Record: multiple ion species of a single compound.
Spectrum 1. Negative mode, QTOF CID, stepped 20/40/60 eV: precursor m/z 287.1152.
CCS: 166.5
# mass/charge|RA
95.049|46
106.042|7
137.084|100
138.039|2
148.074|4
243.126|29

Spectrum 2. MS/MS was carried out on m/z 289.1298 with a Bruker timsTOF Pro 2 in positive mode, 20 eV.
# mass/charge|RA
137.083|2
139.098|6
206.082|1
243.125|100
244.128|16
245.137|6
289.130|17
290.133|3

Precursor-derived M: 288.1225 from 287.1152 as [M-H]-; 288.1225 from 289.1298 as [M+H]+.
FORMULA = C14H16N4O3
FRAGMENTS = from the [M-H]- precursor, 243.126 C13H15N4O-, 137.084 C6H9N4-, 106.042 C5H4N3-, 95.049 C6H7O-
SMILES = Cc1n[nH]c(CN2CCOc3ccccc3C2C(=O)O)n1
